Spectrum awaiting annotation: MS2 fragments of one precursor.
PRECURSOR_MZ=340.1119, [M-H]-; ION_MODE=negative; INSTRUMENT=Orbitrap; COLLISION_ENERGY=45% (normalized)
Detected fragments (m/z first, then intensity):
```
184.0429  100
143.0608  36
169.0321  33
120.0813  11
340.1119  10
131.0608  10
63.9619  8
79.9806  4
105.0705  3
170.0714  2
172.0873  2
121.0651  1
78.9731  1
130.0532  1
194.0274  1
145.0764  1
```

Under [M-H]-, neutral M equals 340.1119 + 1.0073 = 341.1192 Da.
Candidates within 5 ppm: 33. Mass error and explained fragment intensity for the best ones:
C10H15N9O5 -1.3 ppm, 93%
C15H17F2N3O4 +1.4 ppm, 93%
C18H19N3O2S -1.8 ppm, 100%
C16H13F2N7 -2.6 ppm, 93%
C18H16FN3O3 +4.7 ppm, 93%
Unlike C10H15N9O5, C18H19N3O2S can explain m/z 63.9619, namely as O2S-.
Top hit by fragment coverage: C18H19N3O2S [-1.8 ppm, RDBE 11]
Breaking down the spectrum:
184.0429 C8H10NO2S-, loss of C10H8N2
169.0321 C8H9O2S-, loss of C10H9N3
143.0608 C9H7N2-, loss of C9H11NO2S
131.0608 C8H7N2-, loss of C10H11NO2S
79.9806 H2NO2S-, loss of C18H16N2
63.9619 O2S-, loss of C18H18N3
Bond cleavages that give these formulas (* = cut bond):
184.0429 *N(*)S(=O)(=O)c1cc(C)ccc1C
169.0321 *S(=O)(=O)c1cc(C)ccc1C
131.0608 *C(*)c1nc2ccccc2[nH]1
The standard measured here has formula C18H19N3O2S and structure Cc1ccc(C)c(S(=O)(=O)N2CC(c3nc4ccccc4[nH]3)C2)c1.
